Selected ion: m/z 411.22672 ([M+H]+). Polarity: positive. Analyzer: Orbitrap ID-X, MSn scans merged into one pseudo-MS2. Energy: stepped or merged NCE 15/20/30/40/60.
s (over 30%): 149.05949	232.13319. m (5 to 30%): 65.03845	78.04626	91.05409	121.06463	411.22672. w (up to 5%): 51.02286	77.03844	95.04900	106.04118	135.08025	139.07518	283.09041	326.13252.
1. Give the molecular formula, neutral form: C24H30N2O4
2. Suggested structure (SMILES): c1(C(=O)NC(C)C)ccc(OCC2CCCN2C(=O)c2ccc(OC)cc2C)cc1
3. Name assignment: 4-{[1-(4-METHOXY-2-METHYLBENZOYL)PYRROLIDIN-2-YL]METHOXY}-N-(PROPAN-2-YL)BENZAMIDE
